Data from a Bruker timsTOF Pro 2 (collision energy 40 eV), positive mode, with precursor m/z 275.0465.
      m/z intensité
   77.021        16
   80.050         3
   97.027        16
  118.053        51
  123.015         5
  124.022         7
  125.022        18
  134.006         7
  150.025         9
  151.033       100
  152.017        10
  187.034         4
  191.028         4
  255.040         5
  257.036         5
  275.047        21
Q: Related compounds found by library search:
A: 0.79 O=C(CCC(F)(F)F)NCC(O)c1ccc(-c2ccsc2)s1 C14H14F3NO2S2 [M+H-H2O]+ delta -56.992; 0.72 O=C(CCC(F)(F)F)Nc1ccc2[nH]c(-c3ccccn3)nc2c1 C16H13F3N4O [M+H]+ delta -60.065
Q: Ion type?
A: [M+H]+
Q: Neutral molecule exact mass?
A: 274.0388
Q: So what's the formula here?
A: C11H9F3N2OS
Q: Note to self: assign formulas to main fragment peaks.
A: 150.025 C7H6N2S+; 134.006 C7H4NS+; 125.022 C4H4F3O+; 97.027 C3H4F3+; 77.021 C3H3F2+
Q: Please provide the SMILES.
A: O=C(CCC(F)(F)F)Nc1ccc2sncc2c1
